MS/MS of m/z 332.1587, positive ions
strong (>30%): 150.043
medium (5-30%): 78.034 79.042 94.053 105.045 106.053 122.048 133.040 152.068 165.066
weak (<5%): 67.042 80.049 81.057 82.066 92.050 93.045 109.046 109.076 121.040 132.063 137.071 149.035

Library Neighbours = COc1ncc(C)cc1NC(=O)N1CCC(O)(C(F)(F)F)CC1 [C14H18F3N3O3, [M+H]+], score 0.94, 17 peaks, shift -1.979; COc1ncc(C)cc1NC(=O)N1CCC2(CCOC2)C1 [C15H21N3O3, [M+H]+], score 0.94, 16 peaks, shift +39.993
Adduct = [M+H]+
Candidate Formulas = C11H26ClN3O6 (+1.2 ppm), C15H20F3N3O2 (+2.0 ppm), C13H17N9O2 (+2.7 ppm), C14H25ClF3NO2 (-3.5 ppm), C10H27ClN5O3P (-7.8 ppm); 43 CHNOPSFCl formulas within 10 ppm
Formula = C15H20F3N3O2
Precursor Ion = C15H21F3N3O2+
Smiles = COc1ncc(C)cc1NC(=O)N1CCC(C(F)(F)F)C1(C)C
Instrument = Bruker timsTOF Pro 2
Collision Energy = 60 eV
Ccs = 179.0
